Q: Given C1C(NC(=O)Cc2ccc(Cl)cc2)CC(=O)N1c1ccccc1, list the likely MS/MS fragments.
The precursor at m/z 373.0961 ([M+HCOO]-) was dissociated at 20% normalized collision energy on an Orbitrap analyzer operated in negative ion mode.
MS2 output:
'327.0906','100' '125.0158','16' '44.9976','8' '41.9980','4' '158.0603','2'
